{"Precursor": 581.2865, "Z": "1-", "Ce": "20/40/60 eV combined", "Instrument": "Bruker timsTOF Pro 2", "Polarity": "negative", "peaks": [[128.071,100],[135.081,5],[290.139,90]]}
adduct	[2M-H]-
neutral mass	291.1471
formula	C16H21NO4
precursor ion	C32H41N2O8-
groups	carboxylic acid; amide; methoxy; benzene ring; pyrrolidine
smiles	COCc1cccc(CC(=O)N2CCCC2CC(=O)O)c1
